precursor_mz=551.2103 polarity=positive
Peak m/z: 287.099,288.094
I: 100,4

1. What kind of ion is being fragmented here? [2M+Na]+
2. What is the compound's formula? C13H16N2O4
3. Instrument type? Bruker timsTOF Pro 2
4. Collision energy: 20 eV
5. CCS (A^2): 217.1
